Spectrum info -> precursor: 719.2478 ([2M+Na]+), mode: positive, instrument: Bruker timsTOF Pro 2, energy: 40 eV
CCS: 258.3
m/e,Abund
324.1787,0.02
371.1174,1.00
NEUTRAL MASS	348.1285
FORMULA	C18H18F2N2O3
